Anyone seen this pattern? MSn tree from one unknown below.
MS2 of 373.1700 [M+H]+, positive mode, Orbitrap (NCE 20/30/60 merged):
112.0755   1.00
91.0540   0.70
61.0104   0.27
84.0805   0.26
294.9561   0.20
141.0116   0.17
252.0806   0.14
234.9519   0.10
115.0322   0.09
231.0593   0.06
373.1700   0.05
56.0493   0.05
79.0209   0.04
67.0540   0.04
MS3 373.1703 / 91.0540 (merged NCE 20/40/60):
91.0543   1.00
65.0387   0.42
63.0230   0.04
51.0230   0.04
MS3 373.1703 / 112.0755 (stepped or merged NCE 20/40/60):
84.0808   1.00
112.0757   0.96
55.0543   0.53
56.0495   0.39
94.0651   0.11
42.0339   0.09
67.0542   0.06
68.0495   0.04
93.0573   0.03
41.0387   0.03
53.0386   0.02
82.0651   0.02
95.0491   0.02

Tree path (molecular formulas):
C19H25N4O2S+, minus C12H18N4O2S gives C7H7+
C19H25N4O2S+, minus C13H15N3OS gives C6H10NO+
{"formula": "C19H24N4O2S", "smiles": "s1cc(C)nc1NC(=O)C1CCN(C(=O)N(C)Cc2ccccc2)CC1", "name": "H3B-120"}
